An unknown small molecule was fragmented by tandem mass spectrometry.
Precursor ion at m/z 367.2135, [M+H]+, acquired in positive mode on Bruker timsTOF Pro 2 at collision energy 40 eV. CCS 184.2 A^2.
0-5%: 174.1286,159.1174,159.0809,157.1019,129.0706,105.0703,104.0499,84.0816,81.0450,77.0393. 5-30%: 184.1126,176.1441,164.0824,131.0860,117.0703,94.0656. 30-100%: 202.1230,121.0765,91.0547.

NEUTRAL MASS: 366.2056
PRECURSOR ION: C21H27N4O2+
FRAGMENTS: 202.1230 C13H16NO+; 131.0860 C10H11+; 121.0765 C7H9N2+; 117.0703 C9H9+; 91.0547 C7H7+
DIAGNOSTIC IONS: 91.0547 = benzyl/tropylium
FORMULA: C21H26N4O2
RDBE: 11
GROUPS: amide; benzene ring; piperidine; pyrazole
NAME: 2-(4-methyl-3-phenylpiperidin-1-yl)-2-oxo-N-(4,5,6,7-tetrahydro-1H-indazol-6-yl)acetamide
SMILES: n1cc2c([nH]1)CC(NC(=O)C(=O)N1CCC(C)C(c3ccccc3)C1)CC2
